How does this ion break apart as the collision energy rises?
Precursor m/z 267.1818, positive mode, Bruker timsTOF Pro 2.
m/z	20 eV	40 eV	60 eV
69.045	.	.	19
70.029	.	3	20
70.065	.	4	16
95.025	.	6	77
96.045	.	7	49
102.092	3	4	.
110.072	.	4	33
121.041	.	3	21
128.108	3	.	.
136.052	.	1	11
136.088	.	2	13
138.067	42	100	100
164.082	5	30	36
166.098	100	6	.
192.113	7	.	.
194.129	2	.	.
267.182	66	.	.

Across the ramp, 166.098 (C8H12N3O+) is the base peak at the low end and 138.067 (C6H8N3O+) at the high end.
Identify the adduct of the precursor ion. [M+H]+
Predicted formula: C13H22N4O2
Assigned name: 4-ethoxy-2-[4-(2-methoxyethyl)piperazin-1-yl]pyrimidine
SMILES: CCOc1ccnc(N2CCN(CCOC)CC2)n1
